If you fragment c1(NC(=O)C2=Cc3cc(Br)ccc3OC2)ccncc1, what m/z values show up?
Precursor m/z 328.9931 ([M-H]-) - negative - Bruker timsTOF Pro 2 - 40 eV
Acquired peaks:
m/e	78.919	208.960	93.045	194.946
Rel. Int.	999	106	81	36
ion	Br-	C9H6BrO-	C5H5N2-	C8H4BrO-
CCS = 167.8
